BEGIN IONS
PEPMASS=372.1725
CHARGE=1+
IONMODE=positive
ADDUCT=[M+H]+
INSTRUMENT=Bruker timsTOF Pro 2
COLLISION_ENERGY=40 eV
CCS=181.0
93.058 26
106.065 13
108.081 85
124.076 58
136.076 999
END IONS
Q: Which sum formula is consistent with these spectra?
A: C20H22FN3O3
Q: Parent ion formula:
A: C20H23FN3O3+
Q: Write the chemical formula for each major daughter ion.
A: 124.076 C7H10NO+, 108.081 C7H10N+
Q: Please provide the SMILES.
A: Cc1cc(C)c(CNC(=O)C2CC(=O)N(c3ccc(C)c(F)c3)C2)c(=O)[nH]1
